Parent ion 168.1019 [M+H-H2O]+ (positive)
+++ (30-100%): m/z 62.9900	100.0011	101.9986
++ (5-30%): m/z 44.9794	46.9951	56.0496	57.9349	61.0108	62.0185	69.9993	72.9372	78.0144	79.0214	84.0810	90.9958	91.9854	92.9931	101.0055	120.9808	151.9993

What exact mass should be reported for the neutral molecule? 185.1052. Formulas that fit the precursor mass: C9H15NO3 (0.0 ppm). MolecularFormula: C9H15NO3. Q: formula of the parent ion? C9H14NO2+. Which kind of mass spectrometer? Orbitrap ID-X. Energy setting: NCE 60%.
